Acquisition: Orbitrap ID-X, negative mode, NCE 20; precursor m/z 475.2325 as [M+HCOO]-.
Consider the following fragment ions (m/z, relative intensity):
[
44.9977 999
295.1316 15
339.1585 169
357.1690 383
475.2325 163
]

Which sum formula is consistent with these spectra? C25H34O6
Structure, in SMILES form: CCCC1OC2CC3C4CCC5=CC(=O)C=CC5(C)C4C(O)CC3(C)C2(C(=O)CO)O1
Which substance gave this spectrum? budesonide
